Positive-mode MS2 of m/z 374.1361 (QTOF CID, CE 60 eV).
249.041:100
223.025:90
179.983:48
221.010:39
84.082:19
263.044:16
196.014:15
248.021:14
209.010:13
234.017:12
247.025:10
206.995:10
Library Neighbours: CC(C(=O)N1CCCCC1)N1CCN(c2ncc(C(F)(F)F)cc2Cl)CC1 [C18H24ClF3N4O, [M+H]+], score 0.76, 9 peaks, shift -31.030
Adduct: [M+H]+
Candidate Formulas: C16H19ClF3N5 (+1.9 ppm), C19H20FN3O2S (+7.5 ppm), C15H21ClFN5O3 (-7.7 ppm); 97 CHNOPSFCl formulas within 10 ppm
Formula: C16H19ClF3N5
Smiles: FC(F)(F)c1cnc(N2CCN(CCCn3ccnc3)CC2)c(Cl)c1
Name: 1-[3-chloro-5-(trifluoromethyl)pyridin-2-yl]-4-[3-(1H-imidazol-1-yl)propyl]piperazine
